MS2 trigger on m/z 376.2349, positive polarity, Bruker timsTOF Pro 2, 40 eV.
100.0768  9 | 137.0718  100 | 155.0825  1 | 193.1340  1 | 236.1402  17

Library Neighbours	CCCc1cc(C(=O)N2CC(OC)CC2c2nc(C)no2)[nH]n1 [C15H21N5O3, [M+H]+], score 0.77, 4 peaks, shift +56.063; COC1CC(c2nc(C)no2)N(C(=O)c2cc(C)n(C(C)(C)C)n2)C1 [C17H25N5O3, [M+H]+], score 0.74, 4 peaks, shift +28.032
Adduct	[M+H]+
Neutral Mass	375.2270
Formula	C19H29N5O3
Fragments	236.1402 C12H18N3O2+, 137.0718 C7H9N2O+, 100.0768 C5H10NO+
Smiles	COC1CC(c2nnc(C)o2)N(C(=O)c2cc(C(C)C)n(C(C)(C)C)n2)C1
